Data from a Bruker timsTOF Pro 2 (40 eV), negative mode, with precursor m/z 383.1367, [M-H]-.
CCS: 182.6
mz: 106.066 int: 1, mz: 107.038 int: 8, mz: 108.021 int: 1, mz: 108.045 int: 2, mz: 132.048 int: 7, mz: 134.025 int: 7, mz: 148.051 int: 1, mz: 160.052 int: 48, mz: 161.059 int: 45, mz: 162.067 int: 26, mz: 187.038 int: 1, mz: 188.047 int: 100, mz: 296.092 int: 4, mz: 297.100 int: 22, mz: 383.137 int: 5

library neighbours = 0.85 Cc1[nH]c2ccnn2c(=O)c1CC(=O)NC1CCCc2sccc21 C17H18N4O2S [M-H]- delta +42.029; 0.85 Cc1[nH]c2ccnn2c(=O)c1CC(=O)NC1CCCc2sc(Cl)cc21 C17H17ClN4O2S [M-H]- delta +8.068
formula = C19H20N4O5
precursor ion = C19H19N4O5-
smiles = Cc1[nH]c2ccnn2c(=O)c1CC(=O)Nc1ccc(OCCCC(=O)O)cc1
name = 4-[4-(2-{5-methyl-7-oxo-4H,7H-pyrazolo[1,5-a]pyrimidin-6-yl}acetamido)phenoxy]butanoic acid
